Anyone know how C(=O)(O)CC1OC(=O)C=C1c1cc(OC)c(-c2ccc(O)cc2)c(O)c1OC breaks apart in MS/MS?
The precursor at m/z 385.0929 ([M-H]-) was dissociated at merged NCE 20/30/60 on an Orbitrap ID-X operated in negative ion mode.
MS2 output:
267.065 999 C16H11O4-
341.100 942 C19H17O6-
239.070 891 C15H11O3-
282.088 624 C17H14O4-
297.111 437 C18H17O4-
215.034 228 C12H7O4-
195.081 192 C14H11O-
95.014 60 C5H3O2-
